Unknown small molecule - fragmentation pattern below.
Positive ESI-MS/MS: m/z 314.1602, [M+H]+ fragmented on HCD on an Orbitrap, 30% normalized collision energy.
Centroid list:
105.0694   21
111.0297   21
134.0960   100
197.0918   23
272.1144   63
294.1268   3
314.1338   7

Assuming [M+H]+, subtracting the adduct gives 314.1602 - 1.0073 = 313.1529 Da for the neutral.
Candidate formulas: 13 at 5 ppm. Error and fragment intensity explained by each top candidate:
C16H27NOS2 -1.5 ppm, 61%
C16H19N5O2 -3.0 ppm, 89%
C8H21ClFN9O -4.0 ppm, 71%
C16H19N5O2 (-3.0 ppm, RDBE 10) gives the best fit to the product ions.
Given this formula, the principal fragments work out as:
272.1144 C13H14N5O2+, loss of propene (C3H6)
134.0960 C9H12N+, loss of C7H8N4O2
111.0297 C3H3N4O+, loss of C13H17NO
105.0694 C8H9+, loss of C8H11N5O2
The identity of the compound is CC(C)n1ncnc1N1C(=O)CN(CCc2ccccc2)C1=O, formula C16H19N5O2.
